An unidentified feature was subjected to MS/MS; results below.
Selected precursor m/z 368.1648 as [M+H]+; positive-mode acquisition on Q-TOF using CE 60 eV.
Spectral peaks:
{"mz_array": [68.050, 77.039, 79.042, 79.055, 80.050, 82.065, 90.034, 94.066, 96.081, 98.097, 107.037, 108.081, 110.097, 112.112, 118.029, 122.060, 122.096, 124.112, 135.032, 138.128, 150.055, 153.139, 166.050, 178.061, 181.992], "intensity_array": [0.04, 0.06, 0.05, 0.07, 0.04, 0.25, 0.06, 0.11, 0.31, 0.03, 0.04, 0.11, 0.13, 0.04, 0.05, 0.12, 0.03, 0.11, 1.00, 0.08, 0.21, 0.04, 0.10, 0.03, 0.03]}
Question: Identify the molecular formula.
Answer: C17H25N3O4S
Question: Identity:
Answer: methyl N-(4-{3,9-diazaspiro[5.5]undecane-3-sulfonyl}phenyl)carbamate
Question: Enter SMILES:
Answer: COC(=O)Nc1ccc(S(=O)(=O)N2CCC3(CCNCC3)CC2)cc1
